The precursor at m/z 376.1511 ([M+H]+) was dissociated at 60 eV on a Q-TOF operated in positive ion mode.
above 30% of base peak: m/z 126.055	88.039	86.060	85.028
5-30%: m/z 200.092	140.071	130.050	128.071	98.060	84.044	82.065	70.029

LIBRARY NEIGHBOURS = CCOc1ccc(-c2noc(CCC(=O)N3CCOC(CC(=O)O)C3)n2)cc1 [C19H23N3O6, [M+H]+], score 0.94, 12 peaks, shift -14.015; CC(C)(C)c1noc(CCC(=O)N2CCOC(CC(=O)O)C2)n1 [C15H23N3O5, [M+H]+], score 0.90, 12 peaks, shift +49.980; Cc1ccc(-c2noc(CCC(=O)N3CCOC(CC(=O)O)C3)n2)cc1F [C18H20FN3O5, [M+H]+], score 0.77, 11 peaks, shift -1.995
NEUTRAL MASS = 375.1430
FORMULA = C18H21N3O6
PRECURSOR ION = C18H22N3O6+
FRAGMENTS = 200.092 C9H14NO4+, 140.071 C7H10NO2+, 128.071 C6H10NO2+, 126.055 C6H8NO2+, 98.060 C5H8NO+, 88.039 C3H6NO2+, 86.060 C4H8NO+, 85.028 C4H5O2+
GROUPS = carboxylic acid; amide; methoxy; benzene ring; morpholine
SMILES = c1(OC)ccc(-c2noc(CCC(=O)N3CCOC(CC(=O)O)C3)n2)cc1
